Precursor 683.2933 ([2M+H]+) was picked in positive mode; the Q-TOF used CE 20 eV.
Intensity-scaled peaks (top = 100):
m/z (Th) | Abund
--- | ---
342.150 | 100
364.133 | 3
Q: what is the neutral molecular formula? C20H20FNO3
Write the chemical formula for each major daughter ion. 342.150 C20H21FNO3+
